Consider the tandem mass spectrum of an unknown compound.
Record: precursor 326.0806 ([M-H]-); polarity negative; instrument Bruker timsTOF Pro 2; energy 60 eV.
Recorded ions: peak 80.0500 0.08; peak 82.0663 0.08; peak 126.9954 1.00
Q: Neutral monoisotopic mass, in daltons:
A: 327.0874
Q: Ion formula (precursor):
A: C15H17ClNO5-
Q: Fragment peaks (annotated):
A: 126.9954 C6H4ClO-; 82.0663 C5H8N-; 80.0500 C5H6N-
Q: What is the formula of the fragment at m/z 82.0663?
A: C5H8N-
Q: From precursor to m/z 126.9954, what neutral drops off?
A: C9H13NO4
Q: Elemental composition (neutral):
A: C15H18ClNO5
Q: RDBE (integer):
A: 7
Q: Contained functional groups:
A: carboxylic acid, amide, methoxy, benzene ring, pyrrolidine, aryl chloride
Q: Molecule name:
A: 1-[2-(3-chlorophenoxy)acetyl]-2-(methoxymethyl)pyrrolidine-2-carboxylic acid
Q: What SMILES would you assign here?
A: COCC1(C(=O)O)CCCN1C(=O)COc1cccc(Cl)c1
